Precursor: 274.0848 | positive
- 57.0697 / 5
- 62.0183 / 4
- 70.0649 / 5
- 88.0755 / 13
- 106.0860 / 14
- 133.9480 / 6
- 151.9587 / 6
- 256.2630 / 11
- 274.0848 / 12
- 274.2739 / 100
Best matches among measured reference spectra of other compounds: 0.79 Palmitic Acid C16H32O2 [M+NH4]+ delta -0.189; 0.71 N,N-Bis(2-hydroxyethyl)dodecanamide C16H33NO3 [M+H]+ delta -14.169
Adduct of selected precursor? [M+Na]+
Give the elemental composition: C13H14FNO3
Neutral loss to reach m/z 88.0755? C9H4FNaO2
Which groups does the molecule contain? carboxylic acid, amide, benzene ring, piperidine, aryl fluoride
Structure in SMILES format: O=C(O)C1CCCN(C(=O)c2ccc(F)cc2)C1
What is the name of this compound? 1-(4-fluorobenzoyl)piperidine-3-carboxylic Acid
Which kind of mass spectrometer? Orbitrap ID-X
Collision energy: NCE 30
